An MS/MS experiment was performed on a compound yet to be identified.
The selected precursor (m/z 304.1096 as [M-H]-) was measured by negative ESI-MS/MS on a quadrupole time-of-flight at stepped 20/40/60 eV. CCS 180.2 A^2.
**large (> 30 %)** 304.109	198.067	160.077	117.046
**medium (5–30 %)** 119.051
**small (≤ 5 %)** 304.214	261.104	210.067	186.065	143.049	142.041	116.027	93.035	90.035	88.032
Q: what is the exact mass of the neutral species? 305.1164. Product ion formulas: 160.077 C10H10NO-; 119.051 C8H7O-; 117.046 C7H5N2-. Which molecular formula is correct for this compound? C18H15N3O2. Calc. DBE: 13. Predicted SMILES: CC(NC(=O)c1n[nH]c2ccccc12)c1cc2ccccc2o1.
